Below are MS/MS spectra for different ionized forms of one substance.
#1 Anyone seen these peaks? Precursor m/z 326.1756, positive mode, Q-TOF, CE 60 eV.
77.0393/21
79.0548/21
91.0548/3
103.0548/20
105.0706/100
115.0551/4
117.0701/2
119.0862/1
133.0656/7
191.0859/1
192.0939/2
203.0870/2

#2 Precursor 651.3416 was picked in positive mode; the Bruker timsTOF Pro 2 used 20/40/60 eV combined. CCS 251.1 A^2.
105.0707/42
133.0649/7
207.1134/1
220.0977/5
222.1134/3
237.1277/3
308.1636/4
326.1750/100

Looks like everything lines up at 325.1683 from 326.1756 as [M+H]+, 325.1672 from 651.3416 as [2M+H]+ neutral.
{"formula": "C20H23NO3", "fragments": "from the [2M+H]+ precursor, 326.1750 C20H24NO3+, 308.1636 C20H22NO2+, 220.0977 C12H14NO3+, 133.0649 C9H9O+, 105.0707 C8H9+", "smiles": "Cc1ccc(CN(CCO)C(=O)C2OCCc3ccccc32)cc1"}
